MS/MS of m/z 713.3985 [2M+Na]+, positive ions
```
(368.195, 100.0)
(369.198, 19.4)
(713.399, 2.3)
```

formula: C19H27N3O3
fragments: 368.195 C19H27N3NaO3+
instrument: Bruker timsTOF Pro 2
collision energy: 20 eV
ccs: 270.7
